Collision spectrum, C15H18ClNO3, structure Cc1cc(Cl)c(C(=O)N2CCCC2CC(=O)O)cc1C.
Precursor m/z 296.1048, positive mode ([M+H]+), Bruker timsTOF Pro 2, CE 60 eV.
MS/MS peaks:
# +++ above 30% of base peak
77.039 [C6H5+], 103.055 [C8H7+], 139.031 [C8H8Cl+], 167.027 [C9H8ClO+]
# ++ 5-30%
102.047 [C8H6+]
# + below 5%
113.015
CCS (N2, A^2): 163.9
